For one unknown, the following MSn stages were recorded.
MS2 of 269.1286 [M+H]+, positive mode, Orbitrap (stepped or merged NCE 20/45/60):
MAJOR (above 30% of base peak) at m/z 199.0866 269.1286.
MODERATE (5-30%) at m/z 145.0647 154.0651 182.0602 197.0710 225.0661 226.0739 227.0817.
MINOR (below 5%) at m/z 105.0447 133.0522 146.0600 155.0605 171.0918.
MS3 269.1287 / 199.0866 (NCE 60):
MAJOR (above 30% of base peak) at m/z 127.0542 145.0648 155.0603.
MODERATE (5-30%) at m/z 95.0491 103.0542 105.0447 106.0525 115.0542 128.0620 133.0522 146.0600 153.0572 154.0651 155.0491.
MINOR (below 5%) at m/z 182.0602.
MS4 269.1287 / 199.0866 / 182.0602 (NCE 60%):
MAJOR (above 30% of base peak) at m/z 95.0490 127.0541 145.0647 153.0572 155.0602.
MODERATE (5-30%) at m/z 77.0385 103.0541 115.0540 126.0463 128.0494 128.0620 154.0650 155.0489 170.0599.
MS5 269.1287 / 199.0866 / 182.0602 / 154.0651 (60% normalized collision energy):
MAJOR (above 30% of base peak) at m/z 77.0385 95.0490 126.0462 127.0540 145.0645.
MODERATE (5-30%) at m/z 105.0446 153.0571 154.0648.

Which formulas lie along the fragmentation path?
C16H17N2O2+, minus C4H6O gives C12H11N2O+, minus H3N gives C12H8NO+, minus CO gives C11H8N+
FORMULA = C16H16N2O2
SMILES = CC(C)Oc1ccccc1-c1cnc2c(c1)CC(=O)N2
